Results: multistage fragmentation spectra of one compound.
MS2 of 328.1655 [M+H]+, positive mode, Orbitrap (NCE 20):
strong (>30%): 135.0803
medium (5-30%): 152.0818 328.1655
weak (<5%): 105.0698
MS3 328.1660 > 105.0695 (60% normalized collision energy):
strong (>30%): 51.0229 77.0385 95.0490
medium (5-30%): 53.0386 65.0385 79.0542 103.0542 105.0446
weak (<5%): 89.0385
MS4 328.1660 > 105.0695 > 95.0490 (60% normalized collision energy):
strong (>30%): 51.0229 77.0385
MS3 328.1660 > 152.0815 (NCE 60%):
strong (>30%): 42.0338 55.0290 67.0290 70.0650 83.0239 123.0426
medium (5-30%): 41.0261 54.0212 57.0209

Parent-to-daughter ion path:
C18H22N3O3+ -(C10H13N3O3)-> C8H9+
C18H22N3O3+ -(C11H12O2)-> C7H10N3O+
Formula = C18H21N3O3
Smiles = c1(-c2noc(CC(C)c3ccccc3OC)n2)coc(CCC)n1
